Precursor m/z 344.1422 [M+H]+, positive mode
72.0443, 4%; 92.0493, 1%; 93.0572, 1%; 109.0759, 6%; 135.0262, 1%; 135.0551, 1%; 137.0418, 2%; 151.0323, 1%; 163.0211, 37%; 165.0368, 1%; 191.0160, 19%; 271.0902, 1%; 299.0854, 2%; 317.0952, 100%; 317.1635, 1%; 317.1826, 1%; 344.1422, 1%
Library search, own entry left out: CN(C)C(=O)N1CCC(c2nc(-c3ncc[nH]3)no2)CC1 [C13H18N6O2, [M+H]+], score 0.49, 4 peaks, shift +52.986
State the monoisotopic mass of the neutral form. 343.1354
Give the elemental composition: C18H21N3O2S
Fragment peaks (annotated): 191.0160 C10H7O2S+; 163.0211 C9H7OS+; 109.0759 C6H9N2+; 72.0443 C3H6NO+
Degree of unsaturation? 10
Elucidated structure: CN(C)C(=O)c1cc2c(s1)CCC(C(=O)NCc1ccncc1)C2
Identify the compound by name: N2,N2-DIMETHYL-N5-[(PYRIDIN-4-YL)METHYL]-4,5,6,7-TETRAHYDRO-1-BENZOTHIOPHENE-2,5-DICARBOXAMIDE
Which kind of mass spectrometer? Orbitrap ID-X
Energy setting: 45% (normalized)
